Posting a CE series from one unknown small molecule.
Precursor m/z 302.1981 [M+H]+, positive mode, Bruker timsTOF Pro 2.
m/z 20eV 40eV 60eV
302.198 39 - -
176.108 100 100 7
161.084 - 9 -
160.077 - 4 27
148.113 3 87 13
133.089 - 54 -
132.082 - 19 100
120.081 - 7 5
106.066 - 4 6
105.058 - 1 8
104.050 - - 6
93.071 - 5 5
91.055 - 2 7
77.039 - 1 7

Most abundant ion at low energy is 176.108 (C11H14NO+); at high energy it is 132.082 (C9H10N+).
1. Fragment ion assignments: 176.108 C11H14NO+; 160.077 C10H10NO+; 148.113 C10H14N+; 133.089 C9H11N+; 132.082 C9H10N+
2. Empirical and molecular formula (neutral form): C16H23N5O
3. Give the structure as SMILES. CCc1nc(C(C)C)ccc1C(=O)N(C)Cc1nncn1C
